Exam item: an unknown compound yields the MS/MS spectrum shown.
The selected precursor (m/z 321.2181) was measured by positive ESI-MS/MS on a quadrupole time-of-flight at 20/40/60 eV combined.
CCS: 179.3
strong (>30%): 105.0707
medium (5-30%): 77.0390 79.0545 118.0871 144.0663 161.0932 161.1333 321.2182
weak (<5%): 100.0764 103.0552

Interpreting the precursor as [M+H]+ gives M = 321.2181 - 1.0073, i.e. 320.2108 Da.
Candidates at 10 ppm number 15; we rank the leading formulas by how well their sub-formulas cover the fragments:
C18H28N2O3 +2.6 ppm, 100%
C16H25FN6 -5.2 ppm, 76%
C23H28O -10.0 ppm, 76%
C11H25FN8O2 +7.4 ppm, 32%
C12H29N6O2P +5.8 ppm, 28%
Assigning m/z 118.0871 as C5H12NO2+ works for C18H28N2O3; the same peak has no subformula in C23H28O.
Highest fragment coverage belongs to C18H28N2O3, which deviates by +2.6 ppm and has RDBE 6.
Subformula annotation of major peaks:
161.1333 C12H17+, loss of C6H12N2O3
161.0932 C6H13N2O3+, loss of C12H16
144.0663 C6H10NO3+, loss of C12H19N
118.0871 C5H12NO2+, loss of C13H17NO
105.0707 C8H9+, loss of C10H20N2O3
79.0545 C6H7+, loss of C12H22N2O3
77.0390 C6H5+, loss of C12H24N2O3; phenyl
Fragments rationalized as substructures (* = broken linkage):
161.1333 *C(CC(C)C)c1ccccc1C
161.0932 *NC(=O)N1CCOC(CO)C1
144.0663 *C(=O)N1CCOC(CO)C1
118.0871 *N1CCOC(CO)C1
Answer: C18H28N2O3, Cc1ccccc1C(CC(C)C)NC(=O)N1CCOC(CO)C1
